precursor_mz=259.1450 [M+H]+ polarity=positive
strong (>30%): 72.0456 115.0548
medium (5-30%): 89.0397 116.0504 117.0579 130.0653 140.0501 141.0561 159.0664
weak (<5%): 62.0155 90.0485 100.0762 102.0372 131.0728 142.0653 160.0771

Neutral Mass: 258.1368
Formula: C15H18N2O2
Fragments: 141.0561 C10H7N+, 140.0501 C10H6N+, 130.0653 C9H8N+, 116.0504 C8H6N+, 72.0456 C3H6NO+
Smiles: CCN(CC)C(=O)Oc1cccc2ccc(C)nc12
Instrument: Bruker timsTOF Pro 2
Collision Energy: 60 eV
Ccs: 157.4
